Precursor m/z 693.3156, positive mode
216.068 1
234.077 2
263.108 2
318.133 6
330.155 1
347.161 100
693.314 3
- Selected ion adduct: [2M+H]+
- Calc. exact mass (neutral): 346.1529
- Proposed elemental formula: C18H22N2O5
- Interpreted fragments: 347.161 C18H23N2O5+, 318.133 C17H20NO5+
- Identify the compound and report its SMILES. C(CN(C(=O)C1CNC(=O)c2ccccc21)C1CCOCC1)C(=O)O
- Instrument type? Bruker timsTOF Pro 2
- Which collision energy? 20 eV
- Collision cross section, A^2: 250.8
